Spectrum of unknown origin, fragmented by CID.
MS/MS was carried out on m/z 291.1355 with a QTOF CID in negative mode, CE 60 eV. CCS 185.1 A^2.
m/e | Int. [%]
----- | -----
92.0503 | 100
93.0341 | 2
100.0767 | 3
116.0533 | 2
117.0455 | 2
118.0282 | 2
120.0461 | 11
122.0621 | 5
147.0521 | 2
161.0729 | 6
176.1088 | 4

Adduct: [M-H]-
Fragments: 176.1088 C11H14NO-; 161.0729 C9H9N2O-; 122.0621 C7H8NO-; 120.0461 C7H6NO-; 100.0767 C5H10NO-; 92.0503 C6H6N-
Formula: C15H20N2O4
Rdbe: 7
Groups: carboxylic acid; amide; benzene ring
Smiles: C(=O)(CC(C)C)Nc1ccc(C(=O)NC(C)C(=O)O)cc1
Name: 2-{[4-(3-methylbutanamido)phenyl]formamido}propanoic acid
